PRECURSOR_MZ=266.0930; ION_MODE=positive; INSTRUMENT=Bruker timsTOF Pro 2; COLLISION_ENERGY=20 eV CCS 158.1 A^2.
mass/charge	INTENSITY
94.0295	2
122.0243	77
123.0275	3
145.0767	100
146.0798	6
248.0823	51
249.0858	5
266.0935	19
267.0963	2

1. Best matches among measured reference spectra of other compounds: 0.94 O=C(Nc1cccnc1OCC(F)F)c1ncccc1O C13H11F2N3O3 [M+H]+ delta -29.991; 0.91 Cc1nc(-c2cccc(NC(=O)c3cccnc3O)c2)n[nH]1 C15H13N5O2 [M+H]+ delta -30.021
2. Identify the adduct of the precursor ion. [M+H]+
3. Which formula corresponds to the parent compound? C15H11N3O2
4. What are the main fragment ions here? 248.0823 C15H10N3O+, 145.0767 C9H9N2+, 122.0243 C6H4NO2+
5. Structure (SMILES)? O=C(Nc1cccc2cccnc12)c1ccc(=O)[nH]c1
6. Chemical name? 6-oxo-N-(quinolin-8-yl)-1,6-dihydropyridine-3-carboxamide
